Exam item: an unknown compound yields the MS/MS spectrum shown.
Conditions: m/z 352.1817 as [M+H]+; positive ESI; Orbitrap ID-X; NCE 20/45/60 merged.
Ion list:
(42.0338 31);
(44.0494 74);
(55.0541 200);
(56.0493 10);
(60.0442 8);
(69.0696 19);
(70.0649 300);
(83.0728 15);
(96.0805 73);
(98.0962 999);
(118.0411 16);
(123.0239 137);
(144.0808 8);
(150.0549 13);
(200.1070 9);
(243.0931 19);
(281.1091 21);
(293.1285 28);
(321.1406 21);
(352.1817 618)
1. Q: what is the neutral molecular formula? C21H22FN3O
2. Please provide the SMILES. C1CN(C)CCC1c1c[nH]c2ccc(NC(=O)c3ccc(F)cc3)cc12
